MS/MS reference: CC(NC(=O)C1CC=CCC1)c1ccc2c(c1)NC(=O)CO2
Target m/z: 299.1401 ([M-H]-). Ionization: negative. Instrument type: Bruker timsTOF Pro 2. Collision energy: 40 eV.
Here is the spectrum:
strong (>30%): 144.0449 146.0610 174.0563
medium (5-30%): 299.1424
Collision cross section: 184.8
